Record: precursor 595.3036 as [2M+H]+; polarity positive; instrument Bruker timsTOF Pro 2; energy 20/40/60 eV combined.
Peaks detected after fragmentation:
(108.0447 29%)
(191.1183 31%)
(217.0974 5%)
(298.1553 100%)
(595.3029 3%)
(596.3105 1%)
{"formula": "C17H19N3O2", "smiles": "Cc1c[nH]cc1C(=O)N1CC2CC(C1)c1cccc(=O)n1C2"}
